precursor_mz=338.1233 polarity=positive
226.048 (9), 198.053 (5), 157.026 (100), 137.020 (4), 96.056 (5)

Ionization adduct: [M+H]+. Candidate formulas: C16H19NO7 (-0.4 ppm), C7H16ClF4N9 (+2.1 ppm), C15H14F3N5O (+2.9 ppm), C13H19N7S2 (+5.0 ppm), C12H20F5NO2S (+7.5 ppm); 58 CHNOPSFCl formulas within 10 ppm. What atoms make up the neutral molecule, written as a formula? C15H14F3N5O. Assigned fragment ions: 226.048 C11H7F3NO+, 198.053 C10H7F3N+, 96.056 C4H6N3+. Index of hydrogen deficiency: 10. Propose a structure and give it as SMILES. Cn1c(C(=O)NCCc2nnc[nH]2)cc2cc(C(F)(F)F)ccc21. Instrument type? Bruker timsTOF Pro 2. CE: 60 eV. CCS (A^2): 182.9.
